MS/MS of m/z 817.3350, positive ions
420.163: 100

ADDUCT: [2M+Na]+
NEUTRAL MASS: 397.1726
FORMULA: C18H22F3N5O2
PRECURSOR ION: C36H44F6N10NaO4+
INSTRUMENT: Bruker timsTOF Pro 2
COLLISION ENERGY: 40 eV
CCS: 286.5
